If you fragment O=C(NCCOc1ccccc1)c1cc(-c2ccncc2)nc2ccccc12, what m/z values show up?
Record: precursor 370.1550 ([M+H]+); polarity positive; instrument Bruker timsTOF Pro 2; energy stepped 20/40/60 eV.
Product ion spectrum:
(205.077,11.6) "C14H9N2+"; (206.084,20.2) "C14H10N2+"; (219.092,15.5); (220.100,84.8); (233.108,30.5); (248.118,5.9) "C16H14N3+"; (276.113,6.5) "C17H14N3O+"; (370.156,100.0) "C23H20N3O2+"
Collision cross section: 194.3
